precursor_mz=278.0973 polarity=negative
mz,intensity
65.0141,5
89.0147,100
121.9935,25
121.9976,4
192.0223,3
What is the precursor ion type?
[M-H]-
Exact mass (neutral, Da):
279.1041
Candidate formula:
C13H17N3O2S
Peak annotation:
121.9935 C5H2N2S-, 65.0141 C3HN2-
Q: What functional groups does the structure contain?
amide; tertiary amine; nitrile; morpholine; thiophene
Write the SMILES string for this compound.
C(=O)(CN1CCOC(CC)C1)Nc1sccc1C#N
Identified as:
N-(3-cyanothiophen-2-yl)-2-(2-ethylmorpholin-4-yl)acetamide
Which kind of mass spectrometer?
Bruker timsTOF Pro 2
Which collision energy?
60 eV
CCS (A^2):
167.6
